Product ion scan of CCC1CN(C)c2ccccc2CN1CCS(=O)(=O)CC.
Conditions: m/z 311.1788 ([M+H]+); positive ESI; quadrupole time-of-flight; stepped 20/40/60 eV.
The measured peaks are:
{"peaks": [[82.066, 28, "C5H8N+"], [96.081, 16, "C6H10N+"], [118.066, 20, "C8H8N+"], [120.081, 15, "C8H10N+"], [134.097, 75, "C9H12N+"], [144.081, 25, "C10H10N+"], [158.097, 18, "C11H12N+"], [162.128, 40, "C11H16N+"], [174.128, 76, "C12H16N+"], [190.090, 42, "C8H16NO2S+"], [311.179, 100, "C16H27N2O2S+"]]}
Ion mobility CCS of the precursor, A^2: 168.1
